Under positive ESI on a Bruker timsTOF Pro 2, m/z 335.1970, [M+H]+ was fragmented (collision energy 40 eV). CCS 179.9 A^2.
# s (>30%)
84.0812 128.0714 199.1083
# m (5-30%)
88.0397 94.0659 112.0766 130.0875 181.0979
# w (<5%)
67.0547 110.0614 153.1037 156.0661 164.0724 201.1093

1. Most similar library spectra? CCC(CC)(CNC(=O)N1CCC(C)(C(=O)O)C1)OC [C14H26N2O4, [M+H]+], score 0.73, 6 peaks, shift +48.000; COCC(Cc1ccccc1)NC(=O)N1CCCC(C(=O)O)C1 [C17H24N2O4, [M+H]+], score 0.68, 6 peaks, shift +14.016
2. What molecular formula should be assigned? C18H26N2O4
3. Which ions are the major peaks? 199.1083 C9H15N2O3+, 181.0979 C9H13N2O2+, 128.0714 C6H10NO2+, 112.0766 C6H10NO+, 84.0812 C5H10N+
4. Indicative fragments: 84.0812 = tetrahydropyridinium (piperidine type)
5. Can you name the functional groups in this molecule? carboxylic acid, urea, benzene ring, piperidine
6. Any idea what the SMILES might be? C(=O)(O)C1CCCN(C(=O)NCCOc2ccccc2C(C)C)C1
